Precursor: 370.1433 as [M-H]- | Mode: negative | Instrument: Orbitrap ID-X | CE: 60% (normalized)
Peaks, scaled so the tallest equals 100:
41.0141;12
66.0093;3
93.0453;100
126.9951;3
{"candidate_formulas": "C19H22ClN5O (-1.9 ppm), C16H25N3O5S (-2.5 ppm), C15H31FNO2PS2 (-3.3 ppm), C12H18F5N7O (+3.4 ppm), C12H27ClN5O4P (+4.5 ppm); 40 CHNOPSFCl formulas within 5 ppm", "formula": "C19H22ClN5O", "precursor_ion": "C19H21ClN5O-", "class": "Benzenoids > Phenol ethers", "groups": "nitrile, guanidine, benzene ring, pyridine, aryl chloride", "smiles": "N#CNC(=NCCCCCCOc1ccc(Cl)cc1)Nc1ccncc1"}
